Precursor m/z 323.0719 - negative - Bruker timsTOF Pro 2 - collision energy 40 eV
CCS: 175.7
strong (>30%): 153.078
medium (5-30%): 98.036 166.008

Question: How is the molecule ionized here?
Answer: [M-H]-
Question: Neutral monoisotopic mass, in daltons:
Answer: 324.0789
Question: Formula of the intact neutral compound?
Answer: C14H14ClFN4O2
Question: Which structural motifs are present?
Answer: amide; benzene ring; aryl fluoride; aryl chloride
Question: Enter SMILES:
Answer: O=C(Cc1c(F)cccc1Cl)NC1CCOC1c1ncn[nH]1
